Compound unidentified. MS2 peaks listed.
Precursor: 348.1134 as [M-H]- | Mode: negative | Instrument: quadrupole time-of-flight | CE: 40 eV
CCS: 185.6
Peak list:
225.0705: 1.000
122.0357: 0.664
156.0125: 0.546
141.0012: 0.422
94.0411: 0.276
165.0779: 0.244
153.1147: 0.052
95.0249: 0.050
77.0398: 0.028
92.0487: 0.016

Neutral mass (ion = [M-H]-): 348.1134 + 1.0073 = 349.1207 Da.
Formula: C15H19N5O3S, -0.5 ppm, RDBE 9 (one of 78 candidates at 10 ppm).
Which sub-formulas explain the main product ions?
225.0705 C10H13N2O2S-, loss of C5H5N3O
156.0125 C6H6NO2S-, loss of C9H12N4O
141.0012 C6H5O2S-, loss of C9H13N5O
122.0357 C5H4N3O-, loss of C10H14N2O2S
94.0411 C4H4N3-, loss of C11H14N2O3S
Fragment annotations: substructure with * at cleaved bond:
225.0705 *N1CCN(S(=O)(=O)c2ccccc2)CC1
156.0125 *N(*)S(=O)(=O)c1ccccc1
141.0012 *S(=O)(=O)c1ccccc1
122.0357 *C(=O)CCc1nnc[nH]1
Identified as 1-[4-(benzenesulfonyl)piperazin-1-yl]-3-(4H-1,2,4-triazol-3-yl)propan-1-one (C15H19N5O3S); SMILES: O=C(CCc1nnc[nH]1)N1CCN(S(=O)(=O)c2ccccc2)CC1
